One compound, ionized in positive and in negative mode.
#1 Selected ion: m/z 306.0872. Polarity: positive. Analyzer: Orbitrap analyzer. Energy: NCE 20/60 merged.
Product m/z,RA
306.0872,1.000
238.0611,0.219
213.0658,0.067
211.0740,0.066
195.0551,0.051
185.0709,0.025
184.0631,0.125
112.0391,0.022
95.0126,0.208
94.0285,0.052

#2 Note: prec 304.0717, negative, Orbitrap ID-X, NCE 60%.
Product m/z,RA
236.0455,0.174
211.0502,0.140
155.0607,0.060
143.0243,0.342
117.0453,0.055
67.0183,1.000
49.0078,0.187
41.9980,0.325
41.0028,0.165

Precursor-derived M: 305.0799 from 306.0872 as [M+H]+; 305.0790 from 304.0717 as [M-H]-.
{"formula": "C17H11N3O3", "fragments": "from the [M-H]- precursor, 236.0455 C13H6N3O2-, 67.0183 C4H3O-, 49.0078 C4H-, 41.9980 CNO-", "smiles": "O=C(Nc1cccc(-c2nc3ncccc3o2)c1)c1ccco1"}
